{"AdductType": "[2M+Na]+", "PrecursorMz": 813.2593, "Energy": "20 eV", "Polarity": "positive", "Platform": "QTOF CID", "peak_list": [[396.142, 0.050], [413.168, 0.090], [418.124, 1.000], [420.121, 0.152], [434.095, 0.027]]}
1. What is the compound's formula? C18H25N3O3S2
